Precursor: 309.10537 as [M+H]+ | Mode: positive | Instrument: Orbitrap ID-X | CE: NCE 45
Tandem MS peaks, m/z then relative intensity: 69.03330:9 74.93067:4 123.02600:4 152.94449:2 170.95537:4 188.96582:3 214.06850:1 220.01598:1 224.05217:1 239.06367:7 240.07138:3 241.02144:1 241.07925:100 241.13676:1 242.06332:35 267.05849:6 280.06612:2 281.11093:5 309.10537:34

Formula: C18H16N2OS
Smiles: Cc1ccc2sc(-c3ccc(NC(=O)C4CC4)cc3)nc2c1
